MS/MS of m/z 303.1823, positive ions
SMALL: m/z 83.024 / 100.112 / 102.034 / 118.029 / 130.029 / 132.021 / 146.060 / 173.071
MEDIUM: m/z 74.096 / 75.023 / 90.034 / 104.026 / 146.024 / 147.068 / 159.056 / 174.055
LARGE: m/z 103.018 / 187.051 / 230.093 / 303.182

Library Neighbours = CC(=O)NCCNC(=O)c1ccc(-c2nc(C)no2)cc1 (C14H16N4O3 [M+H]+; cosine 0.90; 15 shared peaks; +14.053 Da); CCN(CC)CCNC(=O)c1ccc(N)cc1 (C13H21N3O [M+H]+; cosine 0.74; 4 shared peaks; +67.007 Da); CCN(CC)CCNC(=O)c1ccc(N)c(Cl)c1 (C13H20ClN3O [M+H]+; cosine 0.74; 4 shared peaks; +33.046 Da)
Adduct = [M+H]+
Formula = C16H22N4O2
Smiles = CCN(CC)CCNC(=O)c1ccc(-c2nc(C)no2)cc1
Instrument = Bruker timsTOF Pro 2
Collision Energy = stepped 20/40/60 eV
Ccs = 179.3
